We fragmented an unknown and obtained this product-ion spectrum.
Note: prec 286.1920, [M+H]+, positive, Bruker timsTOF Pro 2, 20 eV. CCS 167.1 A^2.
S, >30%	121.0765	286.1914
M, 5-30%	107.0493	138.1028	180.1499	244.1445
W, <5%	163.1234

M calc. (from [M+H]+): 286.1920 - 1.0073 = 285.1847 Da
Formula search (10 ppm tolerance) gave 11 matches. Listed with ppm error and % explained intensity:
C9H25ClFN7 +1.1 ppm, 32%
C14H24FN3O2 -1.9 ppm, 91%
C17H23N3O +2.1 ppm, 100%
C10H20FN9 +7.6 ppm, 88%
C14H27N3OS -9.7 ppm, 91%
Highest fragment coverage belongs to C17H23N3O, which deviates by +2.1 ppm and has RDBE 8.
How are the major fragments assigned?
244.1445 C14H18N3O+, loss of propene (C3H6)
180.1499 C10H18N3+, loss of C7H6O
163.1234 C10H15N2+, loss of C7H9NO
138.1028 C7H12N3+, loss of C10H12O
121.0765 C7H9N2+, loss of C10H15NO
107.0493 C7H7O+, loss of C10H17N3; hydroxybenzyl
Candidate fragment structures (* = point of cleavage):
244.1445 *n1ncc2c1C(NCc1ccc(O)cc1)CCC2
180.1499 *NC1CCCc2cnn(C(C)C)c21
163.1234 *C1CCCc2cnn(C(C)C)c21
138.1028 *NC1CCCc2cnn(*)c21
With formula C17H23N3O, the structure that explains the spectrum is CC(C)n1ncc2c1C(NCc1ccc(O)cc1)CCC2.
